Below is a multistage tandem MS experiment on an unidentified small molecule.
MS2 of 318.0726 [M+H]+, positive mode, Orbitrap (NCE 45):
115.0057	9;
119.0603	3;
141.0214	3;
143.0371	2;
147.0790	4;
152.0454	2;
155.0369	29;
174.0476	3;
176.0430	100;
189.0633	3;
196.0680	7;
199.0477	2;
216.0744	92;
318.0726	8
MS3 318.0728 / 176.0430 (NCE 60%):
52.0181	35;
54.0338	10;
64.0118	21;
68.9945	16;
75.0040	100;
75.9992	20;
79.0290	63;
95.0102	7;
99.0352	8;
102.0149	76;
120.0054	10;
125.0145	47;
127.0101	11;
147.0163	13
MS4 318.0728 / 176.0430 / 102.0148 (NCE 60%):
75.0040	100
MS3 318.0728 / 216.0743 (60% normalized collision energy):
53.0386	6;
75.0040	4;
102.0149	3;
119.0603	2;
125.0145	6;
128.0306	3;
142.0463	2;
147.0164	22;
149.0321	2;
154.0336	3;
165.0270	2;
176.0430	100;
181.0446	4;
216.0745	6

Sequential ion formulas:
C12H12ClF3N5+, minus C6H7ClN2 gives C6H5F3N3+
C12H12ClF3N5+, minus C3H3ClN2 gives C9H9F3N3+
Formula: C12H11ClF3N5
Smiles: FC(F)(F)c1cc(N2CC(Cn3cc(Cl)cn3)C2)ncn1
Name: 4-{3-[(4-chloro-1H-pyrazol-1-yl)methyl]azetidin-1-yl}-6-(trifluoromethyl)pyrimidine
